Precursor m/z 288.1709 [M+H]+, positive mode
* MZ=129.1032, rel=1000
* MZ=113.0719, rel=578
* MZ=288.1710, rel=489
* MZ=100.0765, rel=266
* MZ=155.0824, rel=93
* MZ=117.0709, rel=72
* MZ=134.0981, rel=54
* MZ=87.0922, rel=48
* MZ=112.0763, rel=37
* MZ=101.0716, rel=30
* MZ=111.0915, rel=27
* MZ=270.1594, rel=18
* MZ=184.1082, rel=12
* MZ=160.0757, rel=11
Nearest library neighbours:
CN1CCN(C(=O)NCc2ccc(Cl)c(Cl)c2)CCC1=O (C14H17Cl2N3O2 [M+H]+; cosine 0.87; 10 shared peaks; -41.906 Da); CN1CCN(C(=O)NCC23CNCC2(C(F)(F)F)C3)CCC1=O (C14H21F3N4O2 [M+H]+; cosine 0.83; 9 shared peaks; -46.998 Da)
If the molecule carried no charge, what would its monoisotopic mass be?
287.1634
Which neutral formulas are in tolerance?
C16H21N3O2 (+0.9 ppm), C9H21N9S (-1.5 ppm), C14H26NO3P (-4.9 ppm), C11H21F4N3O (+5.4 ppm); 14 CHNOPSFCl formulas within 10 ppm
Which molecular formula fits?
C16H21N3O2
Annotated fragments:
155.0824 C7H11N2O2+, 129.1032 C6H13N2O+, 117.0709 C9H9+, 113.0719 C5H9N2O+, 100.0765 C5H10NO+
Enter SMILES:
CN1CCN(C(=O)NC2CC2c2ccccc2)CCC1=O
Instrument:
Bruker timsTOF Pro 2
Collision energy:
20 eV
Collision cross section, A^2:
164.2
